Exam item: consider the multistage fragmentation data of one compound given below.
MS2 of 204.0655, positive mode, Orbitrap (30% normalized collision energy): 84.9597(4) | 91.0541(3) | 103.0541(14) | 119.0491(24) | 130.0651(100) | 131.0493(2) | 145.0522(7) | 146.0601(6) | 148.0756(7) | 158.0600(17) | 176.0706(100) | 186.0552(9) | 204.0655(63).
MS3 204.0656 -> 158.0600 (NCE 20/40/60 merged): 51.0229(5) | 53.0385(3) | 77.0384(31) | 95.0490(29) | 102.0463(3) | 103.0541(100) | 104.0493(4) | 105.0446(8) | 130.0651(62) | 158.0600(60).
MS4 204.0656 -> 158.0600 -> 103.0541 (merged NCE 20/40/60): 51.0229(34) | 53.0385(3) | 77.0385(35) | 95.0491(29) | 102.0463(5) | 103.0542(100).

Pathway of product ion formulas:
C11H10NO3+ -(CH2O2)-> C10H8NO+ -(C2HNO)-> C8H7+
1. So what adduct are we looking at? [M+H]+
2. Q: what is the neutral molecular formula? C11H9NO3
3. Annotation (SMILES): Cc1ccc(-c2ocnc2C(=O)O)cc1
